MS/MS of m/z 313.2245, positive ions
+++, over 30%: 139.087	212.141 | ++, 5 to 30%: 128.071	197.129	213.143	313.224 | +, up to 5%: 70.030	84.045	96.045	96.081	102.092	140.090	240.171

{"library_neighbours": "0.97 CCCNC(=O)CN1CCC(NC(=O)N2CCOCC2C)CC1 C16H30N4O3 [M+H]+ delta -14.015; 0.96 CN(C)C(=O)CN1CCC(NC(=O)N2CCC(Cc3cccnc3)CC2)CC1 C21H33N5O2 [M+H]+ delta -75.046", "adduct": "[M+H]+", "candidate_formulas": "C12H29FN4O4 (-0.2 ppm), C15H28N4O3 (+3.5 ppm), C15H28F4N2 (-5.2 ppm), C15H31ClF2N2 (+9.1 ppm), C20H28N2O (-9.4 ppm); 10 CHNOPSFCl formulas within 10 ppm", "formula": "C15H28N4O3", "precursor_ion": "C15H29N4O3+", "fragments": "212.141 C10H18N3O2+; 139.087 C7H11N2O+; 128.071 C6H10NO2+", "groups": "amide; tertiary amine; urea; piperidine", "smiles": "C1CCN(C(=O)NC2CCN(CC(=O)N(C)C)CC2)CCO1", "instrument": "Bruker timsTOF Pro 2", "collision_energy": "20/40/60 eV combined", "ccs": "177.7"}
